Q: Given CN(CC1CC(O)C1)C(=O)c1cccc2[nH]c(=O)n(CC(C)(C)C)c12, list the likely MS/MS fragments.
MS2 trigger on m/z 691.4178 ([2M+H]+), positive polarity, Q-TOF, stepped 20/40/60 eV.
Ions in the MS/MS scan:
peak_list = [
    (98.099,0.03),
    (213.102,0.04,"C13H13N2O+"),
    (231.111,0.11,"C13H15N2O2+"),
    (276.135,0.04,"C14H18N3O3+"),
    (346.213,1.00,"C19H28N3O3+"),
    (691.410,0.03)
]
Collision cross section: 241.9
